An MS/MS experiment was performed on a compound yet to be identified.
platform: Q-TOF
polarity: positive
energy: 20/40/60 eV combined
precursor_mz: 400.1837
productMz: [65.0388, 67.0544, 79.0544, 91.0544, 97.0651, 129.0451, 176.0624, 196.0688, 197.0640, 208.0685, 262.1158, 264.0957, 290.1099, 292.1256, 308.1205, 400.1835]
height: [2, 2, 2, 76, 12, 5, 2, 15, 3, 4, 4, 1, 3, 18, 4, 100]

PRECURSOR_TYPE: [M+H]+
Identify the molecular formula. C22H23F2N3O2
Report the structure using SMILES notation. OC1(CN(Cc2ccccc2)c2nc(C(F)F)nc3ccccc23)CCOCC1
Name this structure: 4-({benzyl[2-(difluoromethyl)quinazolin-4-yl]amino}methyl)oxan-4-ol
